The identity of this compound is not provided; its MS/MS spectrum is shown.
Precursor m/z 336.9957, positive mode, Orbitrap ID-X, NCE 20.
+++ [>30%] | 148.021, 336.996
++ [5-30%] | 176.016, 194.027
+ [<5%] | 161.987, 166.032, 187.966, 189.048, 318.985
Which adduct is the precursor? [M+H]+
Annotated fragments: 176.016 C9H6NOS+; 148.021 C8H6NS+
Q: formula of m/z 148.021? C8H6NS+
What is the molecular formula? C15H10Cl2N2OS
Can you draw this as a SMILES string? N(C(=O)Cc1nc2ccccc2s1)c1c(Cl)cccc1Cl
